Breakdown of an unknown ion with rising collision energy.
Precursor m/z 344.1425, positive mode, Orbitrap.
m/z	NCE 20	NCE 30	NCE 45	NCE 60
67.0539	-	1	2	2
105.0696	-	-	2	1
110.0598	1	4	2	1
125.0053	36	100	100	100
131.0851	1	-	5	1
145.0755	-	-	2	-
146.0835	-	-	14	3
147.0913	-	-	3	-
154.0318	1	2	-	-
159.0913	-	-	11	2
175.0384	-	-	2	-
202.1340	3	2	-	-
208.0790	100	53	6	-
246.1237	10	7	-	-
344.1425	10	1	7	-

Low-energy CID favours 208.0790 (C11H14NOS+), whereas high-energy CID favours 125.0053 (C6H5OS+).
{"adduct": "[M+H]+", "fragments": "246.1237 C13H16N3O2+; 208.0790 C11H14NOS+; 159.0913 C10H11N2+; 146.0835 C9H10N2+; 125.0053 C6H5OS+", "formula": "C18H21N3O2S", "smiles": "Cc1csc(C(=O)N2CCC(COc3ccc(C4CC4)nn3)C2)c1", "name": "3-cyclopropyl-6-{[1-(4-methylthiophene-2-carbonyl)pyrrolidin-3-yl]methoxy}pyridazine"}
